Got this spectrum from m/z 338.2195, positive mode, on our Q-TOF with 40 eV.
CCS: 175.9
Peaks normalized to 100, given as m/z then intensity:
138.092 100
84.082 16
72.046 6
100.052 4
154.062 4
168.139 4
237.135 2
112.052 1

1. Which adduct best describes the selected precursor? [M+H]+
2. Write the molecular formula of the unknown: C16H27N5O3
3. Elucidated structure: Cn1cnn(CCC(=O)NC2CCCC2N2CCC(OC)C2)c1=O
